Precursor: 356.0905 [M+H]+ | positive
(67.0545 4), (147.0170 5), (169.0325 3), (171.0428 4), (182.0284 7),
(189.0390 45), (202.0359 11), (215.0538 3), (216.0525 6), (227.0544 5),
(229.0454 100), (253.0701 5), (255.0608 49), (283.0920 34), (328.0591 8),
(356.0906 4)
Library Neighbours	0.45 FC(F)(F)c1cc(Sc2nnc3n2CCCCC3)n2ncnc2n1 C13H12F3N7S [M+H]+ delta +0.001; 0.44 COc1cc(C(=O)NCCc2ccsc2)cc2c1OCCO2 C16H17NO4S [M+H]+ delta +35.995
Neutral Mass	355.0827
Formula	C13H12F3N7S
Precursor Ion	C13H13F3N7S+
Fragments	328.0591 C11H9F3N7S+; 189.0390 C6H4F3N4+
Neutral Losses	C2H4 (ethylene) to 328.0591
Smiles	S(c1nnc(C2CCC2)n1C)c1cc(C(F)(F)F)nc2ncnn12
Instrument	Bruker timsTOF Pro 2
Collision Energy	40 eV
Ccs	178.6
